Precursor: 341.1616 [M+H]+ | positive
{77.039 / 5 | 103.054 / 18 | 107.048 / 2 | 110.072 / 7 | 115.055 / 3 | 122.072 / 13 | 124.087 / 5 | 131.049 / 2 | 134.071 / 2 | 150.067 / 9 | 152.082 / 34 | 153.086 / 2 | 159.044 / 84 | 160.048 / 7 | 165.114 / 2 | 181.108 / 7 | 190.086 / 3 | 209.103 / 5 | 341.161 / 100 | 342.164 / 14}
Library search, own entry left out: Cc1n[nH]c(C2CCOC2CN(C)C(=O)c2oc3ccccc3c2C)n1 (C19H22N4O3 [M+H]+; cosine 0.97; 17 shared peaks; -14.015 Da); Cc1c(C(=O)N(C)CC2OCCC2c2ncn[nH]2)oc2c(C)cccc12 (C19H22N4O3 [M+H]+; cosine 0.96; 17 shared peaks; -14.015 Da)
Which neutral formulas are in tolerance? C18H20N4O3 (+2.3 ppm), C14H26ClFN2O4 (-6.4 ppm), C11H25N4O6P (+9.3 ppm); 48 CHNOPSFCl formulas within 10 ppm
So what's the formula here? C18H20N4O3
What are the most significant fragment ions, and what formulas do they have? 159.044 C10H7O2+, 152.082 C7H10N3O+, 103.054 C8H7+
Identify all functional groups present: amide, benzene ring, furan
Elucidated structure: Cc1c(C(=O)N(C)CC2OCCC2c2ncn[nH]2)oc2ccccc12
Identify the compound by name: N,3-dimethyl-N-{[(2S,3S)-3-(1H-1,2,4-triazol-5-yl)oxolan-2-yl]methyl}-1-benzofuran-2-carboxamide
Instrument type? Bruker timsTOF Pro 2
Energy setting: stepped 20/40/60 eV
Collision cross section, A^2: 182.2
